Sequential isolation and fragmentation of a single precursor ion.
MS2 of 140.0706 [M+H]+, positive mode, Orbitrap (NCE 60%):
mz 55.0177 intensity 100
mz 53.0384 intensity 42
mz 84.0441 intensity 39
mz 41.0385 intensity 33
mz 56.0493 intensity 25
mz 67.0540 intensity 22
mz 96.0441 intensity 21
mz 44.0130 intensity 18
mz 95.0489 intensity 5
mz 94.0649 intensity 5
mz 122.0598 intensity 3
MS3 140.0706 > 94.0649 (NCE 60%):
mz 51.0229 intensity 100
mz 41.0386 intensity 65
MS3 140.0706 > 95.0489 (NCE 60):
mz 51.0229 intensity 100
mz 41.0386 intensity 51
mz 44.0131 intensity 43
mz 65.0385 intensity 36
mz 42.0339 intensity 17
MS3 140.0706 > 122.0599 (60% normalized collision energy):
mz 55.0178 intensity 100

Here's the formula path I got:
C7H10NO2+ -(CH2O2)-> C6H8N+
C7H10NO2+ -(CH3NO)-> C6H7O+
C7H10NO2+ -(H2O)-> C7H8NO+
Q: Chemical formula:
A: C7H9NO2
Q: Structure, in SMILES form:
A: O=C1CCC2CCC(=O)N12
Q: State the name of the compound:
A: Rolziracetam
